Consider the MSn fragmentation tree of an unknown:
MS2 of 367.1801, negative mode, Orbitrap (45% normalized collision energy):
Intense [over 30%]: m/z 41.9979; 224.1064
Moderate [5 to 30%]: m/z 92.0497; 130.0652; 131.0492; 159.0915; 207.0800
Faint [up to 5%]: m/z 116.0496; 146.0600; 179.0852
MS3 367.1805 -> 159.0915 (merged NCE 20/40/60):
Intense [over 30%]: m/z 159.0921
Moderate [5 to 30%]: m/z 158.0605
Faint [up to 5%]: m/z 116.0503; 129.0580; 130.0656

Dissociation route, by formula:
C25H23N2O- -(C15H12O)-> C10H11N2-
Selected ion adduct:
[M-H]-
Which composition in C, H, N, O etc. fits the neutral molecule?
C25H24N2O
Chemical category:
Benzene and substituted derivatives / Diphenylmethanes
Structural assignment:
O=C(CC(c1ccccc1)c1ccccc1)NCCc1c[nH]c2ccccc12
